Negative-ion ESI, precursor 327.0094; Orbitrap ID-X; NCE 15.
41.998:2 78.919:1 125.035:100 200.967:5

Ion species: [M-H]-. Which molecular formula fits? C11H13BrN4O3. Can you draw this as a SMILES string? Cn1cc(Br)cc(NC(=O)NC2(C(N)=O)CC2)c1=O. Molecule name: 1-{[(5-bromo-1-methyl-2-oxo-1,2-dihydropyridin-3-yl)carbamoyl]amino}cyclopropane-1-carboxamide.
